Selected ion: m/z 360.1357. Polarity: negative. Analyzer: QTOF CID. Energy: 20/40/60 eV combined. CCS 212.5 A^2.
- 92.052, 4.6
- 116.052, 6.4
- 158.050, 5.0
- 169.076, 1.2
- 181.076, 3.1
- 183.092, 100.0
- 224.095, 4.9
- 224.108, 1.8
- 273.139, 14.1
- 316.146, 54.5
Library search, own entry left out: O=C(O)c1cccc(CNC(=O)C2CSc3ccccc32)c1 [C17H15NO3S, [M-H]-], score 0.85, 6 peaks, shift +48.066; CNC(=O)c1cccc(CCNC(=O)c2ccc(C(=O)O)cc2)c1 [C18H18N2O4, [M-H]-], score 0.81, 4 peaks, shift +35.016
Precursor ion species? [M-H]-
Exact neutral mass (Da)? 361.1426
Elemental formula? C21H19N3O3
Fragmentation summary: 316.146 C20H18N3O-; 224.095 C14H12N2O-; 183.092 C12H11N2-; 181.076 C12H9N2-; 116.052 C8H6N-; 92.052 C6H6N-
Report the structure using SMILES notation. O=C(NC(C(=O)O)c1ccccc1)c1nn(-c2ccccc2)c2c1CCC2
